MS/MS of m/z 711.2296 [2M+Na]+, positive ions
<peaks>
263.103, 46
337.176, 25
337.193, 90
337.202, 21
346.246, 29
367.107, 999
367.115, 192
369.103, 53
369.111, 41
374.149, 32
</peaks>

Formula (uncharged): C18H20N2O3S
Precursor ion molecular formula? C36H40N4NaO6S2+
Instrument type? Bruker timsTOF Pro 2
Collision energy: 20 eV
CCS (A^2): 262.1
